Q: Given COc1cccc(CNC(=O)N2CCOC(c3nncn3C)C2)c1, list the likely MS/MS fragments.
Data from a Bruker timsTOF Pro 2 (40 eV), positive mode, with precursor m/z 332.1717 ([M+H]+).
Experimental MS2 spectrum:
**S 30-100%** 86.060 [C4H8NO+] 121.066 [C8H9O+] 169.109 [C7H13N4O+] 195.088 [C8H11N4O2+]
**M 5-30%** 84.056 [C3H6N3+] 91.055 [C7H7+] 96.056 [C4H6N3+] 98.072 [C4H8N3+]
Collision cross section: 177.0
